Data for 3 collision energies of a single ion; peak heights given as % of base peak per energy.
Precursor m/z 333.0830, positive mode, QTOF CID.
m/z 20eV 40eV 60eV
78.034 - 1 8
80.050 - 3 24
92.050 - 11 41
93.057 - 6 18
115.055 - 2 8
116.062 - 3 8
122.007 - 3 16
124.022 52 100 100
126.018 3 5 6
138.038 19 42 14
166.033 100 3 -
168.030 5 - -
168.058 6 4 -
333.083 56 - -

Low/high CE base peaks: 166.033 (C8H8NOS+) / 124.022 (C6H6NS+).
Adduct	[M+H]+
Formula	C17H17ClN2OS
Smiles	O=C(CSCc1ccccn1)NC1CC1c1ccccc1Cl
